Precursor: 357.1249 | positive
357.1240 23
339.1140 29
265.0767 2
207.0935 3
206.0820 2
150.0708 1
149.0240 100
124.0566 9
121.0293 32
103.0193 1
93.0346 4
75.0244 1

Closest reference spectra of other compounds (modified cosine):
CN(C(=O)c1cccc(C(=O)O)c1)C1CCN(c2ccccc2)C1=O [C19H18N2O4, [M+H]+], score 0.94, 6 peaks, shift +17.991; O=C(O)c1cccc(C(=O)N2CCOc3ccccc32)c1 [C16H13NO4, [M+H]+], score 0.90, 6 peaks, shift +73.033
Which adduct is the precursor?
[M+H]+
What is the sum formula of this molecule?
C19H17FN2O4
What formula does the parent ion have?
C19H18FN2O4+
Note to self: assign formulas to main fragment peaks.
339.1140 C19H16FN2O3+, 124.0566 C7H7FN+
Observed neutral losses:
H2O (water) to 339.1140
Anyone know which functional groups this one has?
carboxylic acid, amide, lactam, benzene ring, aryl fluoride
What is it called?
3-{[1-(2-fluorophenyl)-2-oxopyrrolidin-3-yl](methyl)carbamoyl}benzoic acid
Annotated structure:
CN(C(=O)c1cccc(C(=O)O)c1)C1CCN(c2ccccc2F)C1=O
MS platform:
Bruker timsTOF Pro 2
Collision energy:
20/40/60 eV combined
CCS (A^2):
185.2
